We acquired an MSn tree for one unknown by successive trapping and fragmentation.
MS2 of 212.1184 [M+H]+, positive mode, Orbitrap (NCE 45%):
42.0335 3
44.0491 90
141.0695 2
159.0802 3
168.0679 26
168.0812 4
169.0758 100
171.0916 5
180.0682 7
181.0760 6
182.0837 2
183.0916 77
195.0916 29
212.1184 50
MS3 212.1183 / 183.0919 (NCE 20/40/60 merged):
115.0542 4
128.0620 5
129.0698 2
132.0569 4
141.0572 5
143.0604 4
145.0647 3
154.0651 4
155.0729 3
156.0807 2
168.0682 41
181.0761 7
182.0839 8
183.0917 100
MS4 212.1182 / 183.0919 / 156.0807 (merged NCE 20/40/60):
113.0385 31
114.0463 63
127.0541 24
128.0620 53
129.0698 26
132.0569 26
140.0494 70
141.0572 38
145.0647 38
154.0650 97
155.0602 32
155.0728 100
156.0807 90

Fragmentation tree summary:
C13H14N3+, minus CH3N gives C12H11N2+, minus CHN gives C11H10N+
Formula	C13H13N3
Name	Varenicline
Smiles	c1cnc2cc3c(cc2n1)C1CNCC3C1
